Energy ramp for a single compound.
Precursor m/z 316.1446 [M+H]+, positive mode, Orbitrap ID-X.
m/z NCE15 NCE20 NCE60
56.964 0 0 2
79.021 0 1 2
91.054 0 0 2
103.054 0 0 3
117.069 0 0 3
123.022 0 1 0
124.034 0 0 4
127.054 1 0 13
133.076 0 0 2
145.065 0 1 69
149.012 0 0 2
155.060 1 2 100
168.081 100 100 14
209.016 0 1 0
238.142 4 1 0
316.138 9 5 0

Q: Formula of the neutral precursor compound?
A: C20H17N3O
Q: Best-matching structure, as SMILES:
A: CC(=Nn1c(C)cc(C)c(C#N)c1=O)c1ccc2ccccc2c1
